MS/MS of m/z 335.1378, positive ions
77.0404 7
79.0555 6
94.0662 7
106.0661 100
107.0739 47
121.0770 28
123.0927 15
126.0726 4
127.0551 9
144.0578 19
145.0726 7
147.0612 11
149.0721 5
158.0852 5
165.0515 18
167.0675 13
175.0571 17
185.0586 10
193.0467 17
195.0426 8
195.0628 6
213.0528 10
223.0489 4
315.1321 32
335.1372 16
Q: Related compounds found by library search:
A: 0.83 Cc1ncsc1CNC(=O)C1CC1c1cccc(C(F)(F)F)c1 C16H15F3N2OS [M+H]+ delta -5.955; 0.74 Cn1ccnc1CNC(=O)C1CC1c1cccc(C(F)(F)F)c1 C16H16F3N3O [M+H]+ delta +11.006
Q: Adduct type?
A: [M+H]+
Q: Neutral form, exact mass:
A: 334.1293
Q: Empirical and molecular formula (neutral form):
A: C18H17F3N2O
Q: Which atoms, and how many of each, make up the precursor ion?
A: C18H18F3N2O+
Q: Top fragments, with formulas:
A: 315.1321 C18H17F2N2O+, 213.0528 C11H8F3O+, 195.0426 C11H6F3+, 193.0467 C11H7F2O+, 185.0586 C10H8F3+, 175.0571 C11H8FO+, 165.0515 C10H7F2+, 144.0578 C10H8O+
Q: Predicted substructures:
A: amide, benzene ring, pyridine, trifluoromethyl
Q: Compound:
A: N-[(6-methylpyridin-3-yl)methyl]-2-[3-(trifluoromethyl)phenyl]cyclopropane-1-carboxamide
Q: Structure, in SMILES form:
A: Cc1ccc(CNC(=O)C2CC2c2cccc(C(F)(F)F)c2)cn1
Q: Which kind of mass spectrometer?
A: Bruker timsTOF Pro 2
Q: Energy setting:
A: 40 eV
Q: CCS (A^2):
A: 186.5
